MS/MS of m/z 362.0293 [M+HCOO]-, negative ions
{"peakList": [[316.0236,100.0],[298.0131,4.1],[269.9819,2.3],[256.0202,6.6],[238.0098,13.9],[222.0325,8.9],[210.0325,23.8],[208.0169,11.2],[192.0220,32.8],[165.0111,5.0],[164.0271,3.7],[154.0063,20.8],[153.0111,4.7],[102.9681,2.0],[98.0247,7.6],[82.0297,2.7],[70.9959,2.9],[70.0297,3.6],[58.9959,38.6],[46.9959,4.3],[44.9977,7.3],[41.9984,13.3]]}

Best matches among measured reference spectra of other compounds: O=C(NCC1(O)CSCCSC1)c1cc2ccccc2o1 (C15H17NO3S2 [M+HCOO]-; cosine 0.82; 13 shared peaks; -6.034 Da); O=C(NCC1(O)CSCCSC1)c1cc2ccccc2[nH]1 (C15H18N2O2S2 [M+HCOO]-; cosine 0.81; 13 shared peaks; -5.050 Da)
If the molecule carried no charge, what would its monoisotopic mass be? 317.0311
State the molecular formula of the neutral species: C13H16ClNO2S2
Is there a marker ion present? 41.9984 = cyanate
Structure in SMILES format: C1CSCC(O)(CNC(=O)c2cccc(Cl)c2)CS1
Proper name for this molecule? 3-Chloro-N-[(6-hydroxy-1,4-dithiepan-6-yl)methyl]benzamide
Which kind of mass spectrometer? Orbitrap ID-X, MSn scans merged into one pseudo-MS2
CE: NCE 15/20/40/60 merged
